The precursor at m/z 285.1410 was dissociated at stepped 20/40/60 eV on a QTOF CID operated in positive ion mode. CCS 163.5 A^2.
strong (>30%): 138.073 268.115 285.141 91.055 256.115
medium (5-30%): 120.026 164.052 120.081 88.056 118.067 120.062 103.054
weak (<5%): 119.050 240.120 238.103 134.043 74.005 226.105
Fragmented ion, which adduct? [M+H]+
What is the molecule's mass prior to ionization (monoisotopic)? 284.1336
Which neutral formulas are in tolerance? C14H18F2N2O2 (+0.3 ppm), C9H19ClF2N6 (+3.3 ppm), C11H19F3N2O3 (-3.7 ppm), C20H16N2 (+8.4 ppm), C16H25ClS (-9.9 ppm); 25 CHNOPSFCl formulas within 10 ppm
Which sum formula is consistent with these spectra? C14H18F2N2O2
Q: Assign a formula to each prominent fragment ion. 268.115 C14H16F2NO2+; 256.115 C13H16F2NO2+; 164.052 C6H8F2NO2+; 138.073 C5H10F2NO+; 120.081 C8H10N+; 120.026 C4H4F2NO+; 91.055 C7H7+; 88.056 C4H7FN+
Key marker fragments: 91.055 = benzyl/tropylium
List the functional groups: amide; primary amine; benzene ring
Q: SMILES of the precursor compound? FC1(F)COCCN(C(=O)C(CN)c2ccccc2)C1
